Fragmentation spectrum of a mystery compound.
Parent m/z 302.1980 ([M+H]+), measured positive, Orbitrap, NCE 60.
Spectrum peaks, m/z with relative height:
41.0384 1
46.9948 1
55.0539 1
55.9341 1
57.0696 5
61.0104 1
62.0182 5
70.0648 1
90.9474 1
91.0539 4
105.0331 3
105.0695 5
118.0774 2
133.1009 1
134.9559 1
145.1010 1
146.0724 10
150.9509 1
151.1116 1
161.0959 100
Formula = C16H23N5O
Smiles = CC(C)(C)c1ccc(C(=O)Nc2nnn(CCCC)n2)cc1
